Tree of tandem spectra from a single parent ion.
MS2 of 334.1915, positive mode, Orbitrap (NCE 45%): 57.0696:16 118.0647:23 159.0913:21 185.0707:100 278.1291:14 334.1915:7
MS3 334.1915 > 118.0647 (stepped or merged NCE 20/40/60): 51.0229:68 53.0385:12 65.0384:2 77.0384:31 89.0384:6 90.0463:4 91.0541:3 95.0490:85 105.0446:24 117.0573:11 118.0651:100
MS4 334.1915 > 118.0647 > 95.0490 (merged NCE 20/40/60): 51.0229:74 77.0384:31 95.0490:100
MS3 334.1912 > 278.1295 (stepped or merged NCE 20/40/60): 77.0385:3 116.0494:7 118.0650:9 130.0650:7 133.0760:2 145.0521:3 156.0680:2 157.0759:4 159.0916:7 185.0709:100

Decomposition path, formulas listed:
C21H24N3O+ -(C4H8)-> C17H16N3O+
Q: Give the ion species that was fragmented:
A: [M+H]+
Q: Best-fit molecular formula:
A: C21H23N3O
Q: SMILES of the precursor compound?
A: Cc1c(C(=O)Nc2ccc(C(C)(C)C)cc2)cnn1-c1ccccc1
